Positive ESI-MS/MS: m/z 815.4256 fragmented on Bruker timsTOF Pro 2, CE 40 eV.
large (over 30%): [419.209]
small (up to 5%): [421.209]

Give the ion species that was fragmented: [2M+Na]+. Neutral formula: C19H32N4O3S. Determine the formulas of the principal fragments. 419.209 C19H32N4NaO3S+. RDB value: 6.
